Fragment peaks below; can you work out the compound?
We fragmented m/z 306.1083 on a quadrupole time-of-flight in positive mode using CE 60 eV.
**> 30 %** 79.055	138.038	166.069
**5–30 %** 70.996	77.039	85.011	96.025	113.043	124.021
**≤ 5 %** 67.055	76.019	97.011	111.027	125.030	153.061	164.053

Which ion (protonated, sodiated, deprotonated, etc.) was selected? [M+H]+. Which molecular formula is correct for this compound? C15H16FN3OS. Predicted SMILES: O=C(NCCc1nc2c(s1)CCCC2)c1cncc(F)c1. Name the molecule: 5-fluoro-N-[2-(4,5,6,7-tetrahydro-1,3-benzothiazol-2-yl)ethyl]pyridine-3-carboxamide.
